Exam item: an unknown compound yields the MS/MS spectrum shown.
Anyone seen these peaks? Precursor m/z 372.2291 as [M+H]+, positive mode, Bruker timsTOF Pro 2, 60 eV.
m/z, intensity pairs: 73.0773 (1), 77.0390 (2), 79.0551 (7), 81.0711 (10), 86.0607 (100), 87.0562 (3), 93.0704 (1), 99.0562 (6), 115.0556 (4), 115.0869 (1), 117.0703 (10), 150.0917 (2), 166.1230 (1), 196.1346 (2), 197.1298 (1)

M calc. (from [M+H]+): 372.2291 - 1.0073 = 371.2218 Da
Mass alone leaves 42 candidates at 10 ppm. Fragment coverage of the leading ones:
C18H30FN3O4 -0.6 ppm, 100%
C14H29N9OS +0.7 ppm, 100%
C21H29N3O3 +2.5 ppm, 100%
Tie-break: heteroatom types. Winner C21H29N3O3 (+2.5 ppm, RDBE 9); runner-up C18H30FN3O4 needs more element kinds.
Fragment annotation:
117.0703 C9H9+, loss of C12H21N3O3
115.0556 C9H7+, loss of C12H23N3O3
99.0562 C4H7N2O+, loss of C17H23NO2
87.0562 C3H7N2O+, loss of C18H23NO2
86.0607 C4H8NO+, loss of C17H22N2O2
81.0711 C6H9+, loss of C15H21N3O3
79.0551 C6H7+, loss of C15H23N3O3
Which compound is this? 7-acetyl-N-(2,3-dihydro-1H-inden-2-yl)-3-oxa-7,10-diazaspiro[5.6]dodecane-10-carboxamide, C21H29N3O3, SMILES c1ccc2c(c1)CC(NC(=O)N1CCN(C(C)=O)C3(CCOCC3)CC1)C2.
